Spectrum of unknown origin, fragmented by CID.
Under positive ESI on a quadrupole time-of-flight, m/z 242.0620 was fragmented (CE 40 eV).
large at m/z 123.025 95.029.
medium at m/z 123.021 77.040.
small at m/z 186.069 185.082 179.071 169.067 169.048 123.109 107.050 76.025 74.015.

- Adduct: [M+H-H2O]+
- What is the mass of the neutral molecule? 259.0645
- Base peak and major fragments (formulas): 179.071 C13H9N+, 123.025 C7H4FO+, 95.029 C6H4F+
- Note: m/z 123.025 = C7H4FO+
- Top-ranked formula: C14H10FNO3
- What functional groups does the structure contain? carboxylic acid, amide, benzene ring, aryl fluoride
- Known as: 3-(4-fluorobenzamido)benzoic acid
- Inferred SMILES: O=C(O)c1cccc(NC(=O)c2ccc(F)cc2)c1
